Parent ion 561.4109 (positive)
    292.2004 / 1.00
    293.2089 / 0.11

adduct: [2M+Na]+
formula: C14H27N3O2
precursor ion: C28H54N6NaO4+
fragments: 292.2004 C14H27N3NaO2+
instrument: Bruker timsTOF Pro 2
collision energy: 40 eV
ccs: 248.2
